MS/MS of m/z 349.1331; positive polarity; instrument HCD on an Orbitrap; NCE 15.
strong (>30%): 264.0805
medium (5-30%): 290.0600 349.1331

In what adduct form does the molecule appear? [M+H]+
Formulas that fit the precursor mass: C16H20N4O3S (+0.6 ppm), C11H23F2N2O6P (-1.0 ppm), C19H16F4N2 (+2.5 ppm), C11H21ClN8OS (+3.1 ppm), C11H15F3N8O2 (-3.4 ppm); 44 CHNOPSFCl formulas within 5 ppm
Chemical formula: C16H20N4O3S
Exercise: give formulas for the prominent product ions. 290.0600 C13H12N3O3S+; 264.0805 C12H14N3O2S+
Calc. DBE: 9
Which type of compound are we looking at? Pyridines and derivatives / Pyridinesulfonamides
Proposed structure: C(=O)(NC(C)C)NS(=O)(=O)c1cnccc1Nc1cccc(C)c1
Which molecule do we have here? Torasemide
